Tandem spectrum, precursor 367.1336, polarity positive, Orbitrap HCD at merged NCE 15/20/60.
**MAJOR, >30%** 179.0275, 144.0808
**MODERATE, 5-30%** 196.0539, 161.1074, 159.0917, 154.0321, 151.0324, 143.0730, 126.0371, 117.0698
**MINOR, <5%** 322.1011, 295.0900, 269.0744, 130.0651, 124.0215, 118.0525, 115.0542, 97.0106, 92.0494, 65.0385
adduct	[M+H]+
neutral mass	366.1263
precursor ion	C18H19N6OS+
fragments	154.0321 C7H8NOS+; 144.0808 C10H10N+; 143.0730 C10H9N+
diagnostic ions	130.0651 = indolylmethyl (quinolinium)
formula	C18H18N6OS
smiles	Cc1sc(-n2cnnn2)c(C(=O)NCCc2c[nH]c3ccccc23)c1C
